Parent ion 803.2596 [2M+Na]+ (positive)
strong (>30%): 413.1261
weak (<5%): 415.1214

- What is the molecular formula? C18H22N4O4S
- Instrument: Bruker timsTOF Pro 2
- Energy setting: 40 eV
- CCS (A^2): 255.1
